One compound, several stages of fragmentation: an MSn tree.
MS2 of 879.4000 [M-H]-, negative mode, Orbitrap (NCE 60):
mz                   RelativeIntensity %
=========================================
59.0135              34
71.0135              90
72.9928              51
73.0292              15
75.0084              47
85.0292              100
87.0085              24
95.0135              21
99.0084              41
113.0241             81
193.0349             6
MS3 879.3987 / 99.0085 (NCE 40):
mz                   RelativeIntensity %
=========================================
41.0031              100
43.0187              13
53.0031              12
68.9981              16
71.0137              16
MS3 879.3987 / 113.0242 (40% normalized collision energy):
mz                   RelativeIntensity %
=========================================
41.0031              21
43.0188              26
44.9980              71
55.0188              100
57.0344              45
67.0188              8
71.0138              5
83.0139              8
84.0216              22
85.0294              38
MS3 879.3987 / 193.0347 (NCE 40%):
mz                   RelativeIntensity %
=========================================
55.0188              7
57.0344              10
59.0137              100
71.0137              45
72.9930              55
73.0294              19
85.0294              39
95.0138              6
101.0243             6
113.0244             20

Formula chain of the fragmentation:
C44H63O18-, minus C40H60O15 gives C4H3O3-
C44H63O18-, minus C39H58O15 gives C5H5O3-
C44H63O18-, minus C38H54O11 gives C6H9O7-
Question: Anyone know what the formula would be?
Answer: C44H64O18
Question: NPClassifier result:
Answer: Terpenoids / Triterpenoids
Question: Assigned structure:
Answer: CC1(C(=O)O)CC(OC(C)=O)C2(C)CCC3(C)C(=CC(=O)C4C5(C)CCC(OC6OC(C(=O)O)C(O)C(O)C6OC6OC(C(=O)O)C(O)C(O)C6O)C(C)(C)C5CCC43C)C2C1
Question: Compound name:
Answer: 22-Acetoxyglycyrrhizin
Question: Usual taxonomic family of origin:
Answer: Fabaceae
